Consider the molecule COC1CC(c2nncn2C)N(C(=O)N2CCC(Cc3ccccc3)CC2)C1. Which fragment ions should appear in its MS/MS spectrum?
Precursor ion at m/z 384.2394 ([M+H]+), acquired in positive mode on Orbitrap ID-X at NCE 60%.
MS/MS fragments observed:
* 91.054/100 "C7H7+"
* 110.071/27 "C5H8N3+"
* 117.070/27 "C9H9+"
* 131.085/5 "C10H11+"
* 84.055/5 "C3H6N3+"
* 202.122/5 "C13H16NO+"
* 157.101/4 "C12H13+"
* 129.069/4 "C10H9+"
